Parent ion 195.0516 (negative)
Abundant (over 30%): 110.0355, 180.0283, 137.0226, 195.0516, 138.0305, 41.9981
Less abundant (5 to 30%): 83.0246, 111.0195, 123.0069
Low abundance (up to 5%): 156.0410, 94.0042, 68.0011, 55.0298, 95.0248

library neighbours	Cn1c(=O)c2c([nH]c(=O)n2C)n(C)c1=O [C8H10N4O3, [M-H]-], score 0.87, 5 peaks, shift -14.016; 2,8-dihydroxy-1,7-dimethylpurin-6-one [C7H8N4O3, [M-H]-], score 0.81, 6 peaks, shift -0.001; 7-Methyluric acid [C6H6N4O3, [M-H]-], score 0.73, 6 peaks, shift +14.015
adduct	[M-H]-
formula	C7H8N4O3
precursor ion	C7H7N4O3-
fragments	180.0283 C6H4N4O3-, 41.9981 CNO-
diagnostic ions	41.9981 = cyanate
class	Purines and purine derivatives
groups	imidazole; pyrimidine
name	1,3-Dimethyluric acid
smiles	c1(=O)[nH]c2c(=O)n(C)c(=O)n(C)c2[nH]1
instrument	Orbitrap ID-X
collision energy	NCE 45%
